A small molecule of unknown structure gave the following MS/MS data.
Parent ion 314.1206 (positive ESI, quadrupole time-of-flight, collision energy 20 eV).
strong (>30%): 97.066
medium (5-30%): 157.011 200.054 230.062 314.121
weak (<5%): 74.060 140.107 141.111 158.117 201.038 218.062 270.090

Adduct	[M+H]+
Formula	C15H17F2NO4
Smiles	CC1OCCC12CN(C(=O)c1ccc(O)c(F)c1F)CCO2
